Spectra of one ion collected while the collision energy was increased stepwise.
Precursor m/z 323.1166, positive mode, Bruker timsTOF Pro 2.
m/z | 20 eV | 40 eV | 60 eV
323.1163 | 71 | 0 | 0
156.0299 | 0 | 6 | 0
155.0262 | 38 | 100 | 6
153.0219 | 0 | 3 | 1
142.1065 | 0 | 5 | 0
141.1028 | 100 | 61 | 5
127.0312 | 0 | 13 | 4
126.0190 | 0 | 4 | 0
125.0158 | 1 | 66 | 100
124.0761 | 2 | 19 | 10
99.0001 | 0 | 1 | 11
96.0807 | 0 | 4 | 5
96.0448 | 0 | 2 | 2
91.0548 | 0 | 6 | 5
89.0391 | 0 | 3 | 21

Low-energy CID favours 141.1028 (C7H13N2O+), whereas high-energy CID favours 125.0158 (C7H6Cl+).
adduct	[M+H]+
fragments	155.0262 C8H8ClO+; 141.1028 C7H13N2O+; 127.0312 C7H8Cl+; 125.0158 C7H6Cl+; 124.0761 C7H10NO+; 99.0001 C5H4Cl+; 89.0391 C7H5+
formula	C16H19ClN2O3
smiles	COc1ccc(Cl)cc1CC(=O)N1CCCC2C(=O)NCC21
